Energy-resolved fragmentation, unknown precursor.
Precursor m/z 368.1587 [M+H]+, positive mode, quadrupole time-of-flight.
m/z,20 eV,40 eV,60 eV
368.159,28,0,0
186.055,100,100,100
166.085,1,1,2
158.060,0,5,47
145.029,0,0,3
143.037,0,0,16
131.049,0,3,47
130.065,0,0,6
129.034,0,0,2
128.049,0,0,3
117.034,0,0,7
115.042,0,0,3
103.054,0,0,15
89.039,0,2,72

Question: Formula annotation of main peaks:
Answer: 186.055 C11H8NO2+; 158.060 C10H8NO+; 143.037 C9H5NO+
Question: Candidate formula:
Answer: C18H20F3N3O2
Question: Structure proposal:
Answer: c12ccccc1c(=O)n(C)cc2C(=O)NC1CCCN(CC(F)(F)F)C1
